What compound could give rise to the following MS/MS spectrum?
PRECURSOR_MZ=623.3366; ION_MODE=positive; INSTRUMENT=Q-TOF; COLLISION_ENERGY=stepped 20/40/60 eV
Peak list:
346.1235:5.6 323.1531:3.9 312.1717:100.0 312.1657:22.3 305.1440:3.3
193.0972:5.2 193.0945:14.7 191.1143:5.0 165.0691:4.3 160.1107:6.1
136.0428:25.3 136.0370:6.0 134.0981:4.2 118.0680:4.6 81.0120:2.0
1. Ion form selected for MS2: [2M+H]+
2. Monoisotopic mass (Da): 311.1634
3. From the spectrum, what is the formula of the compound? C18H21N3O2
4. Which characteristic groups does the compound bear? amide, aniline nitrogen, benzene ring, pyridine
5. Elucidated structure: Cc1cc(=O)[nH]cc1C(=O)N1Cc2ccccc2N(C)CC1C
